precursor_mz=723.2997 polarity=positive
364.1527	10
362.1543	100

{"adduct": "[2M+H]+", "formula": "C18H23N3O3S", "instrument": "Bruker timsTOF Pro 2", "collision_energy": "20 eV", "ccs": "256.1"}
